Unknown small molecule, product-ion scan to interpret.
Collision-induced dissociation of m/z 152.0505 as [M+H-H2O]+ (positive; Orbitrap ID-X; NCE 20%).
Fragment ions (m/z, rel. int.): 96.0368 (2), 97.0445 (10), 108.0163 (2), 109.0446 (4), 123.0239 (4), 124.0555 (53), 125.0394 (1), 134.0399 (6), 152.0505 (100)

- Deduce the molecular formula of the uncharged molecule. C8H8FNO2
- Enter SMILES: Fc1ccc(NC)c(C(=O)O)c1
